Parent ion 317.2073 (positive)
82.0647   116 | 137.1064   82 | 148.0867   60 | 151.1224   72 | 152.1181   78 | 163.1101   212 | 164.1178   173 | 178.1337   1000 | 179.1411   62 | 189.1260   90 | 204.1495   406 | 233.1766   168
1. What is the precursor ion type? [M+H]+
2. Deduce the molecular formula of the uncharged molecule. C16H24N6O
3. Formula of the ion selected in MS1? C16H25N6O+
4. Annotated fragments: 204.1495 C12H18N3+, 189.1260 C11H15N3+, 178.1337 C10H16N3+, 164.1178 C9H14N3+, 163.1101 C9H13N3+, 152.1181 C8H14N3+, 137.1064 C8H13N2+, 82.0647 C5H8N+
5. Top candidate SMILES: CC(C)(C)c1cc(N2CCN(Cc3nc(C)no3)CC2)ncn1
6. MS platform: Orbitrap ID-X
7. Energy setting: 60% (normalized)
